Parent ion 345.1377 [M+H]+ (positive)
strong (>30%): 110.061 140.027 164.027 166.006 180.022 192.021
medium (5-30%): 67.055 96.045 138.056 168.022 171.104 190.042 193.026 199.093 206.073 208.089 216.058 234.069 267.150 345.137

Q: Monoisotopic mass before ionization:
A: 344.1292
Q: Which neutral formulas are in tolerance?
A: C16H22ClFN2O3 (+0.4 ppm), C11H19F3N4O5 (-1.0 ppm), C19H21ClN2O2 (+3.7 ppm), C13H20N4O7 (-8.1 ppm), C20H16N4O2 (+9.0 ppm); 69 CHNOPSFCl formulas within 10 ppm
Q: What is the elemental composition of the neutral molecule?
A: C19H21ClN2O2
Q: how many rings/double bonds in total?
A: 10
Q: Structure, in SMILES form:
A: Cc1noc(C)c1CC(=O)N1CC2(CCCC2)c2cccc(Cl)c21
Q: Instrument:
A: Bruker timsTOF Pro 2
Q: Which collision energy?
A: 40 eV
Q: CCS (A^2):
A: 183.0
